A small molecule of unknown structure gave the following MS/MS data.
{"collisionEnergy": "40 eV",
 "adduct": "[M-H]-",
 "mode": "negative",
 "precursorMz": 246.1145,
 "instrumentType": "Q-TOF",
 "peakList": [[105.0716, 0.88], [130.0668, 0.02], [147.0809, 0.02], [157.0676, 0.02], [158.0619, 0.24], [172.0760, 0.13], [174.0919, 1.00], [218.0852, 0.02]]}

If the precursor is [M-H]-, then M = 246.1145 + 1.0073 = 247.1218 Da.
9 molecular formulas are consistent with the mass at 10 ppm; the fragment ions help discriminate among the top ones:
C14H17NO3 +3.8 ppm, 100%
C12H14FN5 -6.3 ppm, 99%
C9H18ClN5O +7.2 ppm, 49%
C8H18N5O2P +8.0 ppm, 99%
C9H17F4NO2 +9.0 ppm, 48%
Tie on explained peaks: C14H17NO3 vs C12H14FN5. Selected C14H17NO3 at +3.8 ppm, RDBE 7.
Explaining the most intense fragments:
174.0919 C11H12NO-, loss of C3H4O2
172.0760 C11H10NO-, loss of C3H6O2 (methyl acetate or propionic acid)
158.0619 C10H8NO-, loss of C4H8O2
105.0716 C8H9-, loss of C6H7NO3
Explained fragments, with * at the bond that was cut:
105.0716 *c1cccc(C)c1C
Formula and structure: C14H17NO3; C1CCC1(NC(=O)c1cccc(C)c1C)C(=O)O
